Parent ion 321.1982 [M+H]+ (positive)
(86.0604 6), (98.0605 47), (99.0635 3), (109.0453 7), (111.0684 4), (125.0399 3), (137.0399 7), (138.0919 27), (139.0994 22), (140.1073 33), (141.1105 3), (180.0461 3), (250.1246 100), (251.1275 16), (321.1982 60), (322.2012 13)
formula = C18H25FN2O2
fragments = 250.1246 C14H17FNO2+, 140.1073 C8H14NO+, 139.0994 C8H13NO+, 137.0399 C8H6FO+, 111.0684 C6H9NO+, 109.0453 C7H6F+, 98.0605 C5H8NO+, 86.0604 C4H8NO+
smiles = O=C(C1CCNC1C(C)C)N1CCC(Oc2cccc(F)c2)C1
instrument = Bruker timsTOF Pro 2
collision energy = stepped 20/40/60 eV
ccs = 181.3
